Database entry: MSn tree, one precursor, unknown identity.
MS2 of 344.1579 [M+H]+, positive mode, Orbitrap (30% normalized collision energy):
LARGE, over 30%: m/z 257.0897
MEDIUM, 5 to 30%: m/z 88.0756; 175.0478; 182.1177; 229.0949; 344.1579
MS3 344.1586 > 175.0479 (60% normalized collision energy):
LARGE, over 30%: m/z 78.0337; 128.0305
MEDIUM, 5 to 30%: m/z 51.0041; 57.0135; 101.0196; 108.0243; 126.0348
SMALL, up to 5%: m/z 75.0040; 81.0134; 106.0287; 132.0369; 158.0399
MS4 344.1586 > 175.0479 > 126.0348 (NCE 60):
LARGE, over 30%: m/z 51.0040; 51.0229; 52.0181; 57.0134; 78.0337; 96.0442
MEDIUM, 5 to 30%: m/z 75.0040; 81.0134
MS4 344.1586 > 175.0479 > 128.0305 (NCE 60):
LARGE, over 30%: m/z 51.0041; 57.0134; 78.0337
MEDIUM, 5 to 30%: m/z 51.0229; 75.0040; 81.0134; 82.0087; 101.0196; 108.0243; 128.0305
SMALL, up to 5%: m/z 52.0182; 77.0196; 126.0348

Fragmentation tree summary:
C16H21F3N3O2+ -(C9H15NO2)-> C7H6F3N2+ -(CH2FN)-> C6H4F2N+
1. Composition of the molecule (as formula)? C16H20F3N3O2
2. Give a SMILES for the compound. O=C(C1CCN(c2ncccc2C(F)(F)F)CC1)N1CCOCC1
3. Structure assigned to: 4-{1-[3-(trifluoromethyl)pyridin-2-yl]piperidine-4-carbonyl}morpholine
